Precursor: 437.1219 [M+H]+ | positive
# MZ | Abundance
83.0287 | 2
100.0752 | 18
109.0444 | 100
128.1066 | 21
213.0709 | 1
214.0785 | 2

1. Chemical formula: C21H26BrFN2O2
2. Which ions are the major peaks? 128.1066 C7H14NO+; 109.0444 C7H6F+; 100.0752 C5H10NO+
3. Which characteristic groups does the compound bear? secondary amine, tertiary amine, benzene ring, morpholine, aryl fluoride, aryl bromide
4. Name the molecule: N-{5-bromo-2-[(2-fluorobenzyl)oxy]benzyl}-N-[3-(4-morpholinyl)propyl]amine
5. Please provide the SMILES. Fc1ccccc1COc1ccc(Br)cc1CNCCCN1CCOCC1
6. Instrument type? Orbitrap ID-X
7. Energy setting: NCE 60%
